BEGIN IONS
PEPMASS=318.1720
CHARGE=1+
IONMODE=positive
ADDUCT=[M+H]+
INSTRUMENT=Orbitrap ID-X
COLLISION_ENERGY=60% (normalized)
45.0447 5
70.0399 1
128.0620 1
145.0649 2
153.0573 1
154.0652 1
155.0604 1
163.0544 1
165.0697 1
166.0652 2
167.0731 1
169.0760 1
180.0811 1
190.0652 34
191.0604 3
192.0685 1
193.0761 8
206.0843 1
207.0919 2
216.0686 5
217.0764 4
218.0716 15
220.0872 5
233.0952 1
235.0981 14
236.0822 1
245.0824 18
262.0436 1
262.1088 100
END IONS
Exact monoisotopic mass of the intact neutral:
317.1640
Ion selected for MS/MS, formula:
C19H20N5+
Identify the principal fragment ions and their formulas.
262.1088 C15H12N5+, 245.0824 C15H9N4+
Fragment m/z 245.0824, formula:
C15H9N4+
Precursor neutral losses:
C4H8 (butene) to 262.1088
Which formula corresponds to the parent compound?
C19H19N5
In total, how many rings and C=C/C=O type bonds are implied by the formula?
13
Identify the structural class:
Naphthalenes
Anyone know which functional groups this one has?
aniline nitrogen; benzene ring; pyrazole; pyrimidine
Translate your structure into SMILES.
CC(C)(C)n1nc(-c2cccc3ccccc23)c2c(N)ncnc21
